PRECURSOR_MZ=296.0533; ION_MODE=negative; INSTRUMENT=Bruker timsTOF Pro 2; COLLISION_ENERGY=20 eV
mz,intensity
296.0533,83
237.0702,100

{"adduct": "[M-H]-", "formula": "C12H15N3O2S2", "smiles": "CC(C)(C)c1ccc(S(=O)(=O)Nc2nncs2)cc1"}
